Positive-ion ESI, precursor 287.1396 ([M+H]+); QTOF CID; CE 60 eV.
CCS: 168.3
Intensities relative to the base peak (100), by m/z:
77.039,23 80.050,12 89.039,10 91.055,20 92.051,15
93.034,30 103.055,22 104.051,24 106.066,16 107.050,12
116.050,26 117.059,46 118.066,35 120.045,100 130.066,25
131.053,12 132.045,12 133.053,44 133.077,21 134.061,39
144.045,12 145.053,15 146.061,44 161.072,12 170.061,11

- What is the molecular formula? C16H18N2O3
- Enter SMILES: CCC1CN(C(=O)c2oc(C)nc2C)c2ccccc2O1
